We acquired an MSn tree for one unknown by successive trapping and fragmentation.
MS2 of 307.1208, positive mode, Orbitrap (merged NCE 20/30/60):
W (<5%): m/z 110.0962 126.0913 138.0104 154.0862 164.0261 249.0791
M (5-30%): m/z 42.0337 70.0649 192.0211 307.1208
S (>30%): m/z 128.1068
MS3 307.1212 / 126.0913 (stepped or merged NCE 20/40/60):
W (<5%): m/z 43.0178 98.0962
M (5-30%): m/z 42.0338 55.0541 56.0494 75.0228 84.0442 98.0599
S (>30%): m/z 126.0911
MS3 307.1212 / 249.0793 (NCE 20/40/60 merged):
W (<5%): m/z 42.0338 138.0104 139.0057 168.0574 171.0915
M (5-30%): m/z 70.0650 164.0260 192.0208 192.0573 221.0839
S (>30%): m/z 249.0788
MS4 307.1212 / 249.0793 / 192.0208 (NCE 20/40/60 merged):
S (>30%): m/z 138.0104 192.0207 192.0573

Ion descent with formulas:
C16H20ClN2O2+, minus C9H8ClNO gives C7H12NO+
C16H20ClN2O2+, minus C3H6O gives C13H14ClN2O+, minus C3H7N gives C10H7ClNO+
Question: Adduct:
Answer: [M+H]+
Question: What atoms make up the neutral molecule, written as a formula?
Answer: C16H19ClN2O2
Question: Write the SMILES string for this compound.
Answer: CC1CN(Cc2cc(-c3ccc(Cl)cc3)no2)C(C)CO1
